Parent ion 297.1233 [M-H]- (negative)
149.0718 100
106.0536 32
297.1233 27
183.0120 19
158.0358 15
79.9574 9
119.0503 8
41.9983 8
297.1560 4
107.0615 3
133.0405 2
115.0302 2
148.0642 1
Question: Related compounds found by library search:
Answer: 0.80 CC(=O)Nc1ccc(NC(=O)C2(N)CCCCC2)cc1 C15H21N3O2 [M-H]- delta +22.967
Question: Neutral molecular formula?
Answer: C17H18N2O3
Question: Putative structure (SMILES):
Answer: CC(=O)Nc1ccc(NC(=O)COCc2ccccc2)cc1
Question: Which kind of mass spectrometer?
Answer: Orbitrap ID-X, MSn scans merged into one pseudo-MS2
Question: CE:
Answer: merged NCE 20/40/45/60
